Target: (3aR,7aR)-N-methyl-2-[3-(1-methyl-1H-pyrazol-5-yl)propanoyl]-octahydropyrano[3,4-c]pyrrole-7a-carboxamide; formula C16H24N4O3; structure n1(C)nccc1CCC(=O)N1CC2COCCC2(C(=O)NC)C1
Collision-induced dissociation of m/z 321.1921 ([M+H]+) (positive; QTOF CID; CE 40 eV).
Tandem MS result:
INTENSE (over 30%): 126.0918 [C7H12NO+], 95.0608 [C5H7N2+], 185.1289 [C9H17N2O2+]
MODERATE (5 to 30%): 154.0867 [C8H12NO2+], 167.1182 [C9H15N2O+], 97.0654 [C6H9O+], 137.0714 [C7H9N2O+]
FAINT (up to 5%): 82.0659 [C5H8N+], 109.0764 [C6H9N2+], 262.1550 [C14H20N3O2+], 156.1024 [C8H14NO2+], 94.0655 [C6H8N+]
